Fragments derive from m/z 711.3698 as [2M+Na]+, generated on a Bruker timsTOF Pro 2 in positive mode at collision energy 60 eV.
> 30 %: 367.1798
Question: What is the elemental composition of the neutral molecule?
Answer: C20H25FN2O2
Question: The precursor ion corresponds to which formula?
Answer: C40H50F2N4NaO4+
